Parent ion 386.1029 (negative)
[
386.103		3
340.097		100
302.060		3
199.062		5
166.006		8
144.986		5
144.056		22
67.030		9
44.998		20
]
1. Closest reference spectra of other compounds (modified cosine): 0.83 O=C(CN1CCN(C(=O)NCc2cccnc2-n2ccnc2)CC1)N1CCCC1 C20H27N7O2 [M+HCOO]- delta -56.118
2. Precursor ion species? [M+HCOO]-
3. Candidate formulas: C14H16F5NO3 (-1.0 ppm), C17H16ClN5O (+1.1 ppm), C12H21F2N3O2S2 (+1.1 ppm), C9H19F4N3O4S (+4.3 ppm), C11H17F6NO4 (-4.3 ppm); 40 CHNOPSFCl formulas within 5 ppm
4. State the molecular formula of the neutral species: C17H16ClN5O
5. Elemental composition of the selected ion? C18H17ClN5O3-
6. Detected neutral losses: CH2O2 (formic acid from the adduct) to 340.097
7. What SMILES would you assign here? O=C(NCc1cccc(Cl)c1)NCc1ccnc(-n2ccnc2)c1
8. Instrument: Orbitrap ID-X, MSn scans merged into one pseudo-MS2
9. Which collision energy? NCE 15/20/40/60 merged
